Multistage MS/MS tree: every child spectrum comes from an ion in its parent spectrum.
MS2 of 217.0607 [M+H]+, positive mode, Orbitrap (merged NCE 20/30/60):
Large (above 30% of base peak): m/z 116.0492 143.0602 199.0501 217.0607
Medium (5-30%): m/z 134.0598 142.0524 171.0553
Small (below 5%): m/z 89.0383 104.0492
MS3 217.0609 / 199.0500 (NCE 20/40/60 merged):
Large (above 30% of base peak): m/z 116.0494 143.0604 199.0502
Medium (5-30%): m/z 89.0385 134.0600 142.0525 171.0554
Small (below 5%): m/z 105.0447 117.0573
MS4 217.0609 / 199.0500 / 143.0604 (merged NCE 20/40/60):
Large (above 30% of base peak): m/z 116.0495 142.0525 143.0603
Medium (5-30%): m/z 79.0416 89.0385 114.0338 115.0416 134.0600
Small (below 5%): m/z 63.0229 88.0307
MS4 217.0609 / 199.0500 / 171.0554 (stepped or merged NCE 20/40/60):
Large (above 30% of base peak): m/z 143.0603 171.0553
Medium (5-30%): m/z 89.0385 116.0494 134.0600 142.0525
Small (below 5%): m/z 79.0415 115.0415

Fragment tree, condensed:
C11H9N2O3+, minus H2O gives C11H7N2O2+, minus C2O2 gives C9H7N2+
C11H9N2O3+, minus H2O gives C11H7N2O2+, minus CO gives C10H7N2O+
- Molecular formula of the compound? C11H8N2O3
- Structure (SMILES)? O=C(O)c1ccc(-c2cccnc2)[nH]c1=O
